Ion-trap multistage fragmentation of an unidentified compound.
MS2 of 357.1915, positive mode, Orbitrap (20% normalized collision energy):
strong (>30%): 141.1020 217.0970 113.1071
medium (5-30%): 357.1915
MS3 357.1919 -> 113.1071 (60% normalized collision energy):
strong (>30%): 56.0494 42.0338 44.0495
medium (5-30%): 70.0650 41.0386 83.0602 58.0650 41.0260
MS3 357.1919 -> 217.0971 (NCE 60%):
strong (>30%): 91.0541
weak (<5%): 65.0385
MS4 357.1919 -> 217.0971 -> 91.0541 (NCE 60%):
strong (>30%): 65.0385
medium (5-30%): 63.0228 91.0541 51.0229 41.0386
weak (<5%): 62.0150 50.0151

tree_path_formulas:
C19H25N4O3+ -(C13H12N2O3)-> C6H13N2+
C19H25N4O3+ -(C7H12N2O)-> C12H13N2O2+ -(C5H6N2O2)-> C7H7+
Question: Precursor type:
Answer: [M+H]+
Question: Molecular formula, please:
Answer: C19H24N4O3
Question: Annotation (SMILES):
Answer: O=C(NC1CCN(Cc2ccccc2)C1=O)N1CCN(C2CC2)C(=O)C1
